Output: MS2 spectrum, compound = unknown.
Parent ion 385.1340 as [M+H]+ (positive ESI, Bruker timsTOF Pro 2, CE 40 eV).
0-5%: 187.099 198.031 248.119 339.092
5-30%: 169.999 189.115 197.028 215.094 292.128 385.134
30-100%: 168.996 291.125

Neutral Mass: 384.1256
Precursor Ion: C19H21N4O3S+
Fragments: 291.125 C17H15N4O+, 197.028 C9H9O3S+, 168.996 C7H5O3S+
Formula: C19H20N4O3S
Rdbe: 12
Groups: amide, sulfone, benzene ring
Smiles: CCS(=O)(=O)c1ccccc1C(=O)Nc1cccc(-c2nnc(C)n2C)c1
